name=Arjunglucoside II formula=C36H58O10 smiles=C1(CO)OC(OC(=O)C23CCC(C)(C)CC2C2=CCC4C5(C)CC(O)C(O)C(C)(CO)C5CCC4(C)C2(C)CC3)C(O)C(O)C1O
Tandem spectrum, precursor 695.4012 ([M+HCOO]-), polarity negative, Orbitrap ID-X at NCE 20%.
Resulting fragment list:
Peak | peak_mz | Intensity | Ion
---: | ---: | ---: | ---:
1 | 487.341 | 100 | C30H47O5-
2 | 207.050 | 26 | C7H11O7-
3 | 695.397 | 8 | 
4 | 649.394 | 5 | C36H57O10-
5 | 161.045 | 3 | C6H9O5-
6 | 101.024 | 3 | C4H5O3-
